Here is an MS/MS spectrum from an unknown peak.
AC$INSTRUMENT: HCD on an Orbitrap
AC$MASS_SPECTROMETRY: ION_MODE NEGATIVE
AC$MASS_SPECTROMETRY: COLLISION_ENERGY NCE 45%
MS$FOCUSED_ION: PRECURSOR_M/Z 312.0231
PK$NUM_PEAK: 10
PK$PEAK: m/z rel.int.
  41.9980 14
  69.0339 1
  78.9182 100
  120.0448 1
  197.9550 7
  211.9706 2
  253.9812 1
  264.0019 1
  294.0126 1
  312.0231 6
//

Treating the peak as [M-H]- leaves a neutral of 312.0231 + 1.0073 = 313.0304 Da.
Elemental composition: C13H16BrNO3, -3.1 ppm, RDBE 6.
Fragments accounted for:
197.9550 C7H5BrNO-, loss of C6H10O2
78.9182 Br-, loss of C13H15NO3; bromide
41.9980 CNO-, loss of C12H15BrO2; cyanate
Bond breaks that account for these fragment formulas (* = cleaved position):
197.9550 *NC(=O)c1cccc(Br)c1
Solution: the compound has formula C13H16BrNO3 and SMILES c1(C(=O)NCC2(O)CCOCC2)cccc(Br)c1.
